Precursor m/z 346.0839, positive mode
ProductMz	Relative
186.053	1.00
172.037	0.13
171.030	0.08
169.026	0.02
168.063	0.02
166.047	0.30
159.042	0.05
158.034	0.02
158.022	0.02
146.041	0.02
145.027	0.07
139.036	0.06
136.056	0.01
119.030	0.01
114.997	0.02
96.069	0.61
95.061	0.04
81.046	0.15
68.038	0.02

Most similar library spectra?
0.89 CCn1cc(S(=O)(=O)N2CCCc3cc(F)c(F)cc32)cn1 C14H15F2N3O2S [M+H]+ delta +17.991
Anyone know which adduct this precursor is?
[M+H]+
Chemical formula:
C14H14F3N3O2S
Neutral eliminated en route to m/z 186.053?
C5H8N2O2S
Unsaturation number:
8
Please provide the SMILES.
CCn1cc(S(=O)(=O)N2CCCc3cc(F)c(F)c(F)c32)cn1
Which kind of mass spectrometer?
Bruker timsTOF Pro 2
Collision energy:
60 eV
CCS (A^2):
175.8
